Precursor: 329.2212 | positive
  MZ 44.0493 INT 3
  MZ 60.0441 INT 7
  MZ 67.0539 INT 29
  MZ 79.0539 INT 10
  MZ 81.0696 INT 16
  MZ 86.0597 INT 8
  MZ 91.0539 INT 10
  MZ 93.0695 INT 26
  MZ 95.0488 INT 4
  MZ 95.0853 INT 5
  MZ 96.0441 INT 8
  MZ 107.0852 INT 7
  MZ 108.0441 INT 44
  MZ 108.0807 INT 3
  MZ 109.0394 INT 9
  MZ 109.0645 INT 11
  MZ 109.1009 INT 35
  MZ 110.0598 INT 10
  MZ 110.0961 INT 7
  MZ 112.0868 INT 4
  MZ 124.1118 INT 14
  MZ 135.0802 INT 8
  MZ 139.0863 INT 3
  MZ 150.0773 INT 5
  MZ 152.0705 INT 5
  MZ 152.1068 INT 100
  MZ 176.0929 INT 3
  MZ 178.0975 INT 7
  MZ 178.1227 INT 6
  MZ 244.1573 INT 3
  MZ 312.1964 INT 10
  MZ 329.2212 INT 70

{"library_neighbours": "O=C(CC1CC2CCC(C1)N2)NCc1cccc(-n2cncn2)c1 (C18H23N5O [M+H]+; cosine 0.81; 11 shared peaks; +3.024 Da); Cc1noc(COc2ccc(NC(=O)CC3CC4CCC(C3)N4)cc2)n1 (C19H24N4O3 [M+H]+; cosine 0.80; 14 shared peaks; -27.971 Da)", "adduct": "[M+H]+", "neutral_mass": "328.2151", "formula": "C20H28N2O2", "fragments": "152.1068 C9H14NO+, 109.1009 C8H13+, 108.0441 C6H6NO+", "smiles": "O=C(CC1CC2CCC(C1)N2)Nc1ccc(OC2CCCC2)cc1", "instrument": "Orbitrap ID-X", "collision_energy": "merged NCE 20/30/45/60"}
